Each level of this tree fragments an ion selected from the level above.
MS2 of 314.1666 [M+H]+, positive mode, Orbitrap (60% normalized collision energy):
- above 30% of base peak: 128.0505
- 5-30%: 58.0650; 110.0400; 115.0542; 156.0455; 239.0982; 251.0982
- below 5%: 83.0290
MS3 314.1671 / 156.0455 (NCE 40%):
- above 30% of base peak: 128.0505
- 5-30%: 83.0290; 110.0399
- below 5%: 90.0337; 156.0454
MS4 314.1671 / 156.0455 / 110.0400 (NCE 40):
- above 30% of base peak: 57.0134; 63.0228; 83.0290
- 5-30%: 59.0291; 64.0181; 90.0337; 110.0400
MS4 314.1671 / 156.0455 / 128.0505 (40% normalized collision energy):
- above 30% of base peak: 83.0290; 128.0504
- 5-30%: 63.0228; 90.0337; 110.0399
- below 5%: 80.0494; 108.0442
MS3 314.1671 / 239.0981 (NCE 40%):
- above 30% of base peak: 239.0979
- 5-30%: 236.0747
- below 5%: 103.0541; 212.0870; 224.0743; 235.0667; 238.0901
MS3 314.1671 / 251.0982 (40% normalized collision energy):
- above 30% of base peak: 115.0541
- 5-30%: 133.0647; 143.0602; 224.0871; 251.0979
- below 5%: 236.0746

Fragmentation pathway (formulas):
C18H21FN3O+, minus C8H15FN2 gives C10H6NO+, minus CO gives C9H6N+
C18H21FN3O+, minus C3H9NO gives C15H12FN2+
C18H21FN3O+, minus C2H9NO gives C16H12FN2+
{"formula": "C18H20FN3O", "smiles": "CCN1CCc2c(cccc2NC(=O)c2ccc(F)c(C)n2)C1"}
